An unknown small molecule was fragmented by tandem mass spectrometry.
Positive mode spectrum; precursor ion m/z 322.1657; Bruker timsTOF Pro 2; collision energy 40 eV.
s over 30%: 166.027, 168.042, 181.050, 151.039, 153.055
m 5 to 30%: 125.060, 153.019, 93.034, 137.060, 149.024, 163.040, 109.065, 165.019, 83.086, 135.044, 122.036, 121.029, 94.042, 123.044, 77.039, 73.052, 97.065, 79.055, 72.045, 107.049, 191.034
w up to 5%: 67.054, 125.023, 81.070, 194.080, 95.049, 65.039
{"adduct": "[M+H]+", "formula": "C17H23NO5", "smiles": "CNC(=O)COc1ccc(C(=O)OC2CCCCC2)cc1OC"}
